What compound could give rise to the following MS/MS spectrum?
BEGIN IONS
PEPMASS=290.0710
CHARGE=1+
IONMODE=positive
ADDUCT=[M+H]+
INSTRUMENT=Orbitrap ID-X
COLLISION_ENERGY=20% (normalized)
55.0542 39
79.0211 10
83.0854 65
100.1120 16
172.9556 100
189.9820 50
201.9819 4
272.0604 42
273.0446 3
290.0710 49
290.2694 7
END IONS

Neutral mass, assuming [M+H]+: 290.0710 - 1.0073 = 289.0637 Da.
Of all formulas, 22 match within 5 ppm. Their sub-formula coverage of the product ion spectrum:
C13H17Cl2NO2 +0.3 ppm, 97%
C7H14F2N3O5P -0.7 ppm, 80%
C12H17ClNO3P +0.9 ppm, 97%
C7H12ClN9S +4.3 ppm, 79%
Candidate C13H17Cl2NO2 preferred (+0.3 ppm, RDBE 5); candidates such as C12H17ClNO3P achieve the same coverage only with more heteroatom kinds.
Main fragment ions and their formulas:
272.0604 C13H16Cl2NO+, loss of water (H2O)
201.9819 C8H6Cl2NO+, loss of C5H12O
189.9820 C7H6Cl2NO+, loss of C6H12O
172.9556 C7H3Cl2O+, loss of C6H15NO
100.1120 C6H14N+, loss of C7H4Cl2O2
83.0854 C6H11+, loss of C7H7Cl2NO2
55.0542 C4H7+, loss of C9H11Cl2NO2
Likely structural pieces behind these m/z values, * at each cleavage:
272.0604 *CC(CC(C)C)NC(=O)c1cc(Cl)cc(Cl)c1
201.9819 *C(*)NC(=O)c1cc(Cl)cc(Cl)c1
189.9820 *NC(=O)c1cc(Cl)cc(Cl)c1
172.9556 *C(=O)c1cc(Cl)cc(Cl)c1
Our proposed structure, CC(C)CC(CO)NC(=O)c1cc(Cl)cc(Cl)c1, matches the formula C13H17Cl2NO2.
